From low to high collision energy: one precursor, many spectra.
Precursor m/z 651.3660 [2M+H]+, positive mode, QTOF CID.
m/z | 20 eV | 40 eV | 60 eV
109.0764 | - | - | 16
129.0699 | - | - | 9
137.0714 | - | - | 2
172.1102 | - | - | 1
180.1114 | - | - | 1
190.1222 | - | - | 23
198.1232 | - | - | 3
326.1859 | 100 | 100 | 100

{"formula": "C19H23N3O2", "smiles": "Cc1n[nH]c(C)c1CC(=O)N1CCOC2(CCc3ccccc32)C1", "name": "1-{2,3-dihydrospiro[indene-1,2'-morpholin]-4'-yl}-2-(3,5-dimethyl-1H-pyrazol-4-yl)ethan-1-one"}
